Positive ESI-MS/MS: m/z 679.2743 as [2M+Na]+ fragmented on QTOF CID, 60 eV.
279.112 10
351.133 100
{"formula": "C18H20N2O4", "groups": "ester, amide, benzene ring, pyridine", "smiles": "c1ccc2c(NC(=O)COCC3CC3)cc(C(=O)OCC)nc2c1", "name": "ethyl 4-[2-(cyclopropylmethoxy)acetamido]quinoline-2-carboxylate"}
